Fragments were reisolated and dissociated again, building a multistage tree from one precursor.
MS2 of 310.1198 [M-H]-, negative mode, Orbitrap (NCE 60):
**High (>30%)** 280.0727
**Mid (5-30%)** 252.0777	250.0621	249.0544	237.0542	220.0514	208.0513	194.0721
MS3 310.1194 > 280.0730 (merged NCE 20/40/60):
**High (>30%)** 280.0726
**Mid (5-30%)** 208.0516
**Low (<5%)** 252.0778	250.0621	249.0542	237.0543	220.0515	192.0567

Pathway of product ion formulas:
C17H16N3O3- -(C2H6)-> C15H10N3O3-
Proposed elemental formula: C17H17N3O3
Top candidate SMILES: COc1cc(Nc2ncnc3ccccc23)cc(OC)c1OC
